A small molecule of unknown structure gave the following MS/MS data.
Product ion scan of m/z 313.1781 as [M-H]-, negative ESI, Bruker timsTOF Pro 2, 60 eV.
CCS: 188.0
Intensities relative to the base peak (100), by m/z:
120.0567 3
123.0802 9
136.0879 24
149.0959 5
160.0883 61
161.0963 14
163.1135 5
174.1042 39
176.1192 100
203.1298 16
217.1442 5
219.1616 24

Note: [M-H]- assumed; M = 313.1781 + 1.0073 = 314.1854 Da.
formula_candidates=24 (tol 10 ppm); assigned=C16H22N6O; error=-0.4 ppm; rdbe=9
Product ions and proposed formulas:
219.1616 C12H19N4-, loss of C4H2N2O
217.1442 C12H17N4-, loss of C4H4N2O
203.1298 C11H15N4-, loss of C5H6N2O
176.1192 C10H14N3-, loss of C6H7N3O
174.1042 C10H12N3-, loss of C6H9N3O
160.0883 C9H10N3-, loss of C7H11N3O
136.0879 C7H10N3-, loss of C9H11N3O
123.0802 C8H11O-, loss of C8H10N6
120.0567 C6H6N3-, loss of C10H15N3O
Fragment-to-structure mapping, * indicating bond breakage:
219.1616 *N1CC(c2nc(C(C)C)n[nH]2)C(C2CC2)C1
217.1442 *N1CC(c2nc(C(C)C)n[nH]2)C(C2CC2)C1
176.1192 *C(c1nc(C(C)C)n[nH]1)C(*)C1CC1
174.1042 *C(c1nc(C(C)C)n[nH]1)C(*)C1CC1
Here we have 5-[(3R,4R)-4-cyclopropyl-1-(1H-pyrazole-3-carbonyl)pyrrolidin-3-yl]-3-(propan-2-yl)-1H-1,2,4-triazole, C16H22N6O, whose SMILES is CC(C)c1n[nH]c(C2CN(C(=O)c3cc[nH]n3)CC2C2CC2)n1.
Note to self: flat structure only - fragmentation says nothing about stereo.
